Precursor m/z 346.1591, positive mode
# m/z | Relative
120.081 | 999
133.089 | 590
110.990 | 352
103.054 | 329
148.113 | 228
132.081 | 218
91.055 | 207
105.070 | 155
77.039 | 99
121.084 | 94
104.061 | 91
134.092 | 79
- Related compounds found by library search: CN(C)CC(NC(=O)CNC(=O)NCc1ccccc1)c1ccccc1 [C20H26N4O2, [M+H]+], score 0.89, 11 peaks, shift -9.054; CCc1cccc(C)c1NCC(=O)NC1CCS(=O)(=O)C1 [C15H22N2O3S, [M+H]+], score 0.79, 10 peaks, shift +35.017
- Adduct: [M+H]+
- Monoisotopic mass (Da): 345.1511
- Which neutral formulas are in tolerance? C18H23N3O2S (+2.1 ppm), C15H22ClF2N5 (-3.9 ppm), C15H24F5NS (-9.1 ppm), C16H22F3N3S (+9.2 ppm); 59 CHNOPSFCl formulas within 10 ppm
- Which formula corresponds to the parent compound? C18H23N3O2S
- Composition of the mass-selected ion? C18H24N3O2S+
- Determine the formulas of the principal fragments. 148.113 C10H14N+, 133.089 C9H11N+, 120.081 C8H10N+, 110.990 C5H3OS+, 103.054 C8H7+
- Deduced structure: CN(C)CC(NC(=O)CCNC(=O)c1ccsc1)c1ccccc1
- MS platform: Bruker timsTOF Pro 2
- Collision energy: 60 eV
- Collision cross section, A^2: 180.8
